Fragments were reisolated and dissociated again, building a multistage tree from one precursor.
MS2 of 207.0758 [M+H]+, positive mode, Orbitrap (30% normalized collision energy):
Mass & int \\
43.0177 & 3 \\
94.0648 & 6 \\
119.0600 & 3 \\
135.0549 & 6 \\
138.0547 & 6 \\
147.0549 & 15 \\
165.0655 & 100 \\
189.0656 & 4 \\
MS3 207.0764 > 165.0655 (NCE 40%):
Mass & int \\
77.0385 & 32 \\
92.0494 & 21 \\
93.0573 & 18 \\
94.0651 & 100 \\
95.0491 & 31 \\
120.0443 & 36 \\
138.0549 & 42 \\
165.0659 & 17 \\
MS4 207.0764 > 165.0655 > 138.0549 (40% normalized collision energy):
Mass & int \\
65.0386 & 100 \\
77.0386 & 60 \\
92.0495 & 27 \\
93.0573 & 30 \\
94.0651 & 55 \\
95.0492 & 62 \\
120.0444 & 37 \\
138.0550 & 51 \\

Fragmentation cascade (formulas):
C10H11N2O3+ -(C2H2O)-> C8H9N2O2+ -(CHN)-> C7H8NO2+
Top-ranked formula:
C10H10N2O3
Canonical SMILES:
O=C1CCNc2ccc(C(=O)O)cc2N1
Compound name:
4-oxo-2,3,4,5-tetrahydro-1H-1,5-benzodiazepine-7-carboxylic acid
